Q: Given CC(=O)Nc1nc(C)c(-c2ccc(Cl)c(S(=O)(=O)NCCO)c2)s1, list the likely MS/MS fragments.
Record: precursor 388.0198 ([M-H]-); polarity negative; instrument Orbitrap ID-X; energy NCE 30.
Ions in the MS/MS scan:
388.0182  100 / 352.0415  42 / 346.0077  30 / 310.0314  29 / 295.0204  33 /
281.0148  39 / 259.0538  38 / 83.0250  18
